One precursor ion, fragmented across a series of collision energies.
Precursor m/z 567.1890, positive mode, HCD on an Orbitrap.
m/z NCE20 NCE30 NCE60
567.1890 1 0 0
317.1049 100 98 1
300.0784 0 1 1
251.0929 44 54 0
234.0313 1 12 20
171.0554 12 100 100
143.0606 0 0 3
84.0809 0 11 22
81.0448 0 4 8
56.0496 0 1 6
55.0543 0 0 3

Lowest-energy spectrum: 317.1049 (C13H16F3N4S+) on top. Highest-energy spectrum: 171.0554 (C10H7N2O+) on top.
Question: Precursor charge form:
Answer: [M+H]+
Question: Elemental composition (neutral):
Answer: C27H25F3N8OS
Question: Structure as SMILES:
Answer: N#Cc1cc2cc(CN3CCC(Nc4ncnc5sc(CC(F)(F)F)cc45)CC3)c(O)cc2n1Cc1cn[nH]c1
